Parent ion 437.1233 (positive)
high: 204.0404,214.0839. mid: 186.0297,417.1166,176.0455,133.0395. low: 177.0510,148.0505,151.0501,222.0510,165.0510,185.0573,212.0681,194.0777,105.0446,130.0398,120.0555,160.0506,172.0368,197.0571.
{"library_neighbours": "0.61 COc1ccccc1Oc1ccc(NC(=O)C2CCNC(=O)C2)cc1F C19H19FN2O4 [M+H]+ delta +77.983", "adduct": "[M+H]+", "neutral_mass": "436.1159", "formula": "C20H16F4N4O3", "precursor_ion": "C20H17F4N4O3+", "fragments": "417.1166 C20H16F3N4O3+; 214.0839 C11H11F3N+; 204.0404 C9H6N3O3+; 186.0297 C9H4N3O2+; 177.0510 C11H7F2+; 176.0455 C8H6N3O2+", "smiles": "Cc1cc(C(=O)N2CCC(F)(c3cccc(C(F)(F)F)c3)C2)nc2[nH]c(=O)[nH]c(=O)c12", "instrument": "Orbitrap ID-X", "collision_energy": "stepped or merged NCE 20/30/60"}
